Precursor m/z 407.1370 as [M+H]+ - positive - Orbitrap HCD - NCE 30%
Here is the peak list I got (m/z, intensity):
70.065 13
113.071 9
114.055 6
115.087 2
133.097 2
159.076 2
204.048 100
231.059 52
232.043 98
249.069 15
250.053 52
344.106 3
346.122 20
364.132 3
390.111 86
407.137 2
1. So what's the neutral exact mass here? 406.1311
2. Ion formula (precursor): C18H23N4O5S+
3. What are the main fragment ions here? 390.111 C18H20N3O5S+; 232.043 C12H10NO2S+; 204.048 C11H10NOS+
4. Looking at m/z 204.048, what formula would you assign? C11H10NOS+
5. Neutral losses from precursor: H3N (ammonia) to 390.111
6. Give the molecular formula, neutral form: C18H22N4O5S
7. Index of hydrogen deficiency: 10
8. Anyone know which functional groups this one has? carboxylic acid, amide, methoxy, urea, benzene ring, thiazole
9. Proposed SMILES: C(=O)(Cc1csc(-c2ccccc2OC)n1)NC(CCCNC(N)=O)C(=O)O
